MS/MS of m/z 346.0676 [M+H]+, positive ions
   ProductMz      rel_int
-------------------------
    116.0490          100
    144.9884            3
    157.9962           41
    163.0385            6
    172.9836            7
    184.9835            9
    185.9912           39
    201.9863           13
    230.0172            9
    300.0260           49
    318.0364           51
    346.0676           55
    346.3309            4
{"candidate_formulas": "C16H15N3O2S2 (-0.7 ppm), C8H16F4NO7P (+0.8 ppm), C14H17FNO4PS (+1.0 ppm), C10H13Cl2N9O (-4.9 ppm); 54 CHNOPSFCl formulas within 5 ppm", "formula": "C16H15N3O2S2", "smiles": "c1cc(C#N)ccc1CSc1nc(SC)ncc1C(=O)OCC", "instrument": "Orbitrap ID-X", "collision_energy": "30% (normalized)"}
